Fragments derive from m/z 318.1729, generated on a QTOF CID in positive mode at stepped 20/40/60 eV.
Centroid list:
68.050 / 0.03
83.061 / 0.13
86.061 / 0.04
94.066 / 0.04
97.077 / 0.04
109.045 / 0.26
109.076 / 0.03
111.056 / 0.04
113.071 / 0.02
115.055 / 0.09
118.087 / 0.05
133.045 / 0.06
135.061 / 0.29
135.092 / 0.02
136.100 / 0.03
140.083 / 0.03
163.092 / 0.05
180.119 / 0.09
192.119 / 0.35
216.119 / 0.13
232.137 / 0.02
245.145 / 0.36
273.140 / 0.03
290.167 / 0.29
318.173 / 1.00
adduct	[M+H]+
formula	C16H20FN5O
groups	amide, tertiary amine, benzene ring, piperidine, aryl fluoride
name	2-(4-{[2-(4-fluorophenyl)piperidin-1-yl]methyl}-1H-1,2,3-triazol-1-yl)acetamide
smiles	NC(=O)Cn1cc(CN2CCCCC2c2ccc(F)cc2)nn1
